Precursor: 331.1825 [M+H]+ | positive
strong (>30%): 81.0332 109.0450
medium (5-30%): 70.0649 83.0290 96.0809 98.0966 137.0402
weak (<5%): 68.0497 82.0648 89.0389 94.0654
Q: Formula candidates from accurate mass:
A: C10H25F2N6O2P (+2.3 ppm), C19H23FN2O2 (+2.6 ppm), C11H27FN4O4S (+4.6 ppm), C18H31ClOS (-9.7 ppm); 39 CHNOPSFCl formulas within 10 ppm
Q: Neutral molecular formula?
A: C19H23FN2O2
Q: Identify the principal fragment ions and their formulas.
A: 137.0402 C8H6FO+; 109.0450 C7H6F+; 81.0332 C5H5O+
Q: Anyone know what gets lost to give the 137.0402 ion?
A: C11H18N2O
Q: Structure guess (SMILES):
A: Cc1ccc(F)cc1C(=O)N(Cc1ccco1)C1CCN(C)CC1
Q: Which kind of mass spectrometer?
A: Bruker timsTOF Pro 2
Q: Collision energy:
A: 60 eV
Q: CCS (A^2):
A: 175.7
